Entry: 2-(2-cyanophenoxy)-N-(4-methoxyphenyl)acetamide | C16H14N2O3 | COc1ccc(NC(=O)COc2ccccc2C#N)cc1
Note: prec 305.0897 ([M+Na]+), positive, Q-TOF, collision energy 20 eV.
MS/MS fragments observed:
(95.049, 1.00) <C6H7O+>; (107.049, 0.02); (110.006, 0.02); (154.044, 0.08); (182.039, 0.15); (184.066, 0.07); (210.043, 0.02); (304.087, 0.08) <C16H13N2NaO3+>; (305.090, 1.00)
CCS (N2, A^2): 175.2
